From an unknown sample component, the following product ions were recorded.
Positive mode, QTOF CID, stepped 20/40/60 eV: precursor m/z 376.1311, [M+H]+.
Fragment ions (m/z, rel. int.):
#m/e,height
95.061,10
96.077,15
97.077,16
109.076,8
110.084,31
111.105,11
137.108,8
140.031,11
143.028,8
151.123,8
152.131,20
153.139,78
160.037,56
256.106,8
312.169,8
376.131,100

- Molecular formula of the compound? C16H20F3N3O2S
- Which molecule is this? 2-{[(1-butyl-4,5-dimethyl-1H-imidazol-2-yl)sulfonyl]methyl}-5-(trifluoromethyl)pyridine
- Best-matching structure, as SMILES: CCCCn1c(S(=O)(=O)Cc2ccc(C(F)(F)F)cn2)nc(C)c1C
